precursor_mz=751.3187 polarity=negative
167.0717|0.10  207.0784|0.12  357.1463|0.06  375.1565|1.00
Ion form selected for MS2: [2M-H]-. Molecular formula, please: C19H24N2O6. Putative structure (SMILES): COc1cc(NC(=O)CC2(C(=O)O)CCCCC2)ccc1N1CCOC1=O. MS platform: Bruker timsTOF Pro 2. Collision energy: 40 eV. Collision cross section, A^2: 265.1.
